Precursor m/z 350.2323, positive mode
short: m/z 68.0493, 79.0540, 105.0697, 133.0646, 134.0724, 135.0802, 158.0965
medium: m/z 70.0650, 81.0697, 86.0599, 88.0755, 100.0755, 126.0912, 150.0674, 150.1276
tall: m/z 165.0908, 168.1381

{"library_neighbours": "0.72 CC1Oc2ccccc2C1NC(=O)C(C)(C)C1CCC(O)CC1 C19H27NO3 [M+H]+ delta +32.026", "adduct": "[M+H]+", "candidate_formulas": "C20H31NO4 (-0.8 ppm), C15H32ClN5O2 (+1.6 ppm), C14H32N5O3P (+2.1 ppm), C21H27N5 (-4.6 ppm); 10 CHNOPSFCl formulas within 5 ppm", "formula": "C20H31NO4", "precursor_ion": "C20H32NO4+", "groups": "alcohol, methoxy, tertiary amine, benzene ring, pyrrolidine", "smiles": "COc1ccc(CCOC2CCCCC2N2CCC(O)C2)cc1OC", "name": "Vernakalant", "instrument": "Orbitrap ID-X", "collision_energy": "45% (normalized)"}
